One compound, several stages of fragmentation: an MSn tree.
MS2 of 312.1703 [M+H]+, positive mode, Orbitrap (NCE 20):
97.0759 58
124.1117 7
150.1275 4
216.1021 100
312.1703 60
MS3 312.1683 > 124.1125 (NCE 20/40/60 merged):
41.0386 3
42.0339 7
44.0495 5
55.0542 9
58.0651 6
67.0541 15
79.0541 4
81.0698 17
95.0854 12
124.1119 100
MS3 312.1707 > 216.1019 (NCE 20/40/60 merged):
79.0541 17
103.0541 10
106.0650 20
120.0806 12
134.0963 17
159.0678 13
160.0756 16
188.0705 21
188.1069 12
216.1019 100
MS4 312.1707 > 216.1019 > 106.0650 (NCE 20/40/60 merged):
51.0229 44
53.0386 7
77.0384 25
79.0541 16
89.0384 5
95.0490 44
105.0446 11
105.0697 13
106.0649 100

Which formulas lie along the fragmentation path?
C18H22N3O2+ -(C5H8N2)-> C13H14NO2+ -(C6H6O2)-> C7H8N+
Give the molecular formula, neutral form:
C18H21N3O2
Assigned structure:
c1(C)cc(C)n(CC2CC(=O)N(c3ccc(CC)cc3)C2=O)n1
